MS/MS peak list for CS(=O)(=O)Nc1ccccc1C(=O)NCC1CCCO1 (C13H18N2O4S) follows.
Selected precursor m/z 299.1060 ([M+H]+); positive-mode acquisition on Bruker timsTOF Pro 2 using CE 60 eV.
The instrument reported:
m/z	Abund (%)
119.0376	100
92.0265	97
104.0504	64
91.0422	25
77.0390	11
78.0466	9
132.0454	7
116.0504	5
106.0651	5
85.0650	4
80.0499	4
105.0348	4
